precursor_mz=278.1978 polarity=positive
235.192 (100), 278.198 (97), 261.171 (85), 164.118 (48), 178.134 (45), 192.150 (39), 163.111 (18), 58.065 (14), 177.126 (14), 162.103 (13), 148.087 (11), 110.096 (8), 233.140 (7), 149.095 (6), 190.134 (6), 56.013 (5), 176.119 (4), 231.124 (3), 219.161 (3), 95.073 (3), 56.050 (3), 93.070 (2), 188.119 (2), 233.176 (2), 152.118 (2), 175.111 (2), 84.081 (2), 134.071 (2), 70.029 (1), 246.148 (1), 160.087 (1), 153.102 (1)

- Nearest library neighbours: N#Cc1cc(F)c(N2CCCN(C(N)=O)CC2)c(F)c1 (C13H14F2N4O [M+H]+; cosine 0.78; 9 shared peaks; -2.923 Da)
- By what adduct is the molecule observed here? [M+H]+
- Monoisotopic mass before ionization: 277.1903
- Formulas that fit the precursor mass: C14H23N5O (+0.9 ppm), C14H31NS2 (+2.6 ppm), C11H24FN5O2 (-3.2 ppm)
- Write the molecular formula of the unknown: C14H23N5O
- Output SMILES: CC(C)(C)c1ccnc(N2CCCN(C(N)=O)CC2)n1
- Which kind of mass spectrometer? Orbitrap ID-X
- Which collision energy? merged NCE 20/30/60
